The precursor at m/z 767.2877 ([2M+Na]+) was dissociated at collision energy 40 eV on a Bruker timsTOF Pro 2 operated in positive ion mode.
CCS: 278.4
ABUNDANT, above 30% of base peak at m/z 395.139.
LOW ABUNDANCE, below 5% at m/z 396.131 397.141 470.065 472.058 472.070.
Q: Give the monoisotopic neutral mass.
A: 372.1485
Q: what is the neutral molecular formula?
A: C20H21FN2O4
